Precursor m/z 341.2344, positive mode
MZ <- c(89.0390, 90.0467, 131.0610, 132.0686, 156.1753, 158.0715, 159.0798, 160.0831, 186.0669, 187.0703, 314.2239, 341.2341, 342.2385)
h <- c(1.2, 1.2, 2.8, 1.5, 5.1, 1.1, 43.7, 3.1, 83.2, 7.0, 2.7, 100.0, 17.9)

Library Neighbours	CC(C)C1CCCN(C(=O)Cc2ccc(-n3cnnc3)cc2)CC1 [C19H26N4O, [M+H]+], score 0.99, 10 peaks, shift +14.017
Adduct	[M+H]+
Candidate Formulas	C20H28N4O (+2.4 ppm), C19H33ClN2O (-3.0 ppm), C19H32O5 (+6.3 ppm), C13H25FN10 (+6.9 ppm); 20 CHNOPSFCl formulas within 10 ppm
Formula	C20H28N4O
Groups	amide, benzene ring, piperidine
Smiles	CC(C)CCC1CCN(C(=O)Cc2ccc(-n3cnnc3)cc2)CC1
Instrument	Bruker timsTOF Pro 2
Collision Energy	40 eV
Ccs	207.7
